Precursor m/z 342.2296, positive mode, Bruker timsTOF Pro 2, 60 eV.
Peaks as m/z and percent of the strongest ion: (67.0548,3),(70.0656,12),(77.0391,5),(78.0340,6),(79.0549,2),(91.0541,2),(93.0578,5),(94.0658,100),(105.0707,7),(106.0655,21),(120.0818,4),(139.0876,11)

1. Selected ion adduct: [M+H]+
2. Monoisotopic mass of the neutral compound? 341.2216
3. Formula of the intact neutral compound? C19H27N5O
4. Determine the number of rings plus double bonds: 9
5. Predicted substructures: tertiary amine; urea; pyridine; piperidine
6. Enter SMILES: O=C(NCc1ccn(C)c1)NC1CCN(CCc2ccncc2)CC1
